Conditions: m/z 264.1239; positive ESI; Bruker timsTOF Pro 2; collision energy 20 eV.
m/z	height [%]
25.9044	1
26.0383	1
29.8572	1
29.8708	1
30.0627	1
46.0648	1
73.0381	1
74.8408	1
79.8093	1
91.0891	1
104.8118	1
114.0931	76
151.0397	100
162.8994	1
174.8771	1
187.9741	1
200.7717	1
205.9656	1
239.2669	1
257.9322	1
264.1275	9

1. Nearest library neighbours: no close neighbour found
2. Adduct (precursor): [M+H]+
3. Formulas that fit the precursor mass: C11H18FNO5 (-1.1 ppm), C7H14F5N5 (-1.2 ppm), C14H17NO4 (+3.3 ppm), C15H18FNS (+8.5 ppm); 16 CHNOPSFCl formulas within 10 ppm
4. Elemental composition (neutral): C14H17NO4
5. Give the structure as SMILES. C1OCCN(C(=O)c2cc(OC)ccc2O)C12CC2
